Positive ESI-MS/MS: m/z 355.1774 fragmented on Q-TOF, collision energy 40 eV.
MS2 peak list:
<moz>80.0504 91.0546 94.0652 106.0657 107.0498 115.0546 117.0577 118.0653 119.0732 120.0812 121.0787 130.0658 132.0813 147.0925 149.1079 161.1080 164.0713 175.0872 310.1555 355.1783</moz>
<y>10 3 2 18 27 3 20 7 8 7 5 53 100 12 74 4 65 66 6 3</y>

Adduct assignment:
[M+H]+
What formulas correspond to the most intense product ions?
175.0872 C10H11N2O+; 164.0713 C9H10NO2+; 149.1079 C9H13N2+; 132.0813 C9H10N+; 130.0658 C9H8N+
Note: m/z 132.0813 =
C9H10N+
Deduce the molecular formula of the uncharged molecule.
C19H22N4O3
SMILES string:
C1CCC(c2cccnc2)N1C(=O)NCc1cccc(OCC(N)=O)c1
Proper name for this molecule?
N-{[3-(carbamoylmethoxy)phenyl]methyl}-2-(pyridin-3-yl)pyrrolidine-1-carboxamide
